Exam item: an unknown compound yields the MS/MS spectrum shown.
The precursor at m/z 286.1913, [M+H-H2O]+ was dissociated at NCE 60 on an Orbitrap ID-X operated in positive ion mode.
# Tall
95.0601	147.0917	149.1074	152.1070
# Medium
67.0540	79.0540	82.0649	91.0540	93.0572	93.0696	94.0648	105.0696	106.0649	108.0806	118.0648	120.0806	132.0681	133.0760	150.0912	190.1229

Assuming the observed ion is [M+H-H2O]+, M is 286.1913 + 17.0033 = 303.1946 Da.
6 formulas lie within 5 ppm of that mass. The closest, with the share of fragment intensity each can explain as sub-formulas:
C17H25N3O2 -0.3 ppm, 100%
C12H25F4N3O +4.0 ppm, 0%
C14H26FN3O3 -4.1 ppm, 73%
C10H22FN9O +4.8 ppm, 74%
Result: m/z 152.1070 explained (C9H14NO+, C17H25N3O2); not explained (C10H22FN9O).
Final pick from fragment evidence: C17H25N3O2, at -0.3 ppm, RDBE 7.
Which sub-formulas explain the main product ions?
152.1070 C9H14NO+, loss of C8H10N2
149.1074 C9H13N2+, loss of C8H11NO
147.0917 C9H11N2+, loss of C8H13NO
95.0601 C5H7N2+, loss of C12H17NO
93.0696 C7H9+, loss of C10H15N3O
Assigned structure Cn1nccc1C1OCCC1CN1CC2CC3CC2C1C3O; molecular formula C17H25N3O2.
